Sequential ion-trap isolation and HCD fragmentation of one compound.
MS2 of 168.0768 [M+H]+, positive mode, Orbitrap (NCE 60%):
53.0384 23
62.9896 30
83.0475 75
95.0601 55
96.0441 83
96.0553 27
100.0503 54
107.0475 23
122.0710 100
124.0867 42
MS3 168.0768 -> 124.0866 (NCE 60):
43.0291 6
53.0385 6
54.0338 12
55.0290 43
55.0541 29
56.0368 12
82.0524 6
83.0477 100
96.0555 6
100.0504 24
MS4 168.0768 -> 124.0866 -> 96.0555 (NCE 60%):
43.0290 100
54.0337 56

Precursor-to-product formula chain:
C7H10N3O2+ -(CO2)-> C6H10N3+ -(C2H4)-> C4H6N3+
Formula	C7H9N3O2
Smiles	C1C(C(=O)O)CCc2nncn21
